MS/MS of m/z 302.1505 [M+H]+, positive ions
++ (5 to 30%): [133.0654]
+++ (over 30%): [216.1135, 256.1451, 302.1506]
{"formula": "C16H19N3O3", "precursor_ion": "C16H20N3O3+", "neutral_losses": "CH2O2 (formic acid (or H2O + CO)) to 256.1451", "smiles": "c1(C)cc(C)cc(C(=O)Nc2cnn(C(C)(C)C(=O)O)c2)c1", "name": "2-[4-(3,5-dimethylbenzamido)-1H-pyrazol-1-yl]-2-methylpropanoic acid", "instrument": "Bruker timsTOF Pro 2", "collision_energy": "20 eV", "ccs": "181.7"}
